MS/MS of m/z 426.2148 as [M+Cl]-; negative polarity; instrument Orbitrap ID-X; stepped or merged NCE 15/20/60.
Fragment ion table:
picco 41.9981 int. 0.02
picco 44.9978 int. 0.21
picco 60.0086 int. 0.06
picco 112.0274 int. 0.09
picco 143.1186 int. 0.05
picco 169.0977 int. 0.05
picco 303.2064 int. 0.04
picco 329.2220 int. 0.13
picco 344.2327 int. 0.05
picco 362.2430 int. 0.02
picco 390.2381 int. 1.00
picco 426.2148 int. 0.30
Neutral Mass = 391.2471
Formula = C21H33N3O4
Class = Hybrid peptides
Smiles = C(C)(C)(C)C(NC(=O)C(CCCc1ccccc1)C(C)N(O)C=O)C(=O)NC
